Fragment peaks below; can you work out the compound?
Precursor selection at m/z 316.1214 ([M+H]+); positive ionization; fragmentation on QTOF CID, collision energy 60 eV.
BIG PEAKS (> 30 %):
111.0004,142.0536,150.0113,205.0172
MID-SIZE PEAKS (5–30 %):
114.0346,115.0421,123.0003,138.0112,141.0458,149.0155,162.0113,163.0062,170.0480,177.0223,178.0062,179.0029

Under [M+H]+, neutral M equals 316.1214 - 1.0073 = 315.1141 Da.
Of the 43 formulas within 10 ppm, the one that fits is C17H18ClN3O (+0.9 ppm, RDBE 10).
Annotated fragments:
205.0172 C10H6ClN2O+, loss of C7H13N
177.0223 C9H6ClN2+, loss of C8H13NO
162.0113 C9H5ClN+, loss of C8H14N2O
111.0004 C6H4Cl+, loss of C11H15N3O
Formula C17H18ClN3O - structure c1nn(-c2ccc(Cl)cc2)cc1C(=O)N1CCC2(CCC2)C1.
